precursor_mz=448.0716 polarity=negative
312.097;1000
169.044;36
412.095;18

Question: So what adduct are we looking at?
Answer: [M+Cl]-
Question: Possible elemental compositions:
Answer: C18H18F3N3O3S (+0.2 ppm), C19H22F2NO3PS (-1.0 ppm), C14H22F6NO2PS (+2.2 ppm), C13H27ClF2NO5PS (+4.3 ppm); 104 CHNOPSFCl formulas within 5 ppm
Question: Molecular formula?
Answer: C18H18F3N3O3S
Question: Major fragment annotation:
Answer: 312.097 C14H13F3N3O2-
Question: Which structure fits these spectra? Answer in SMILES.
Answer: CC(C)c1cc(=O)n2c(n1)SCC2CC(=O)Nc1ccc(OC(F)(F)F)cc1
Question: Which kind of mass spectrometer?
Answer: Orbitrap ID-X
Question: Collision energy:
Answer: NCE 20
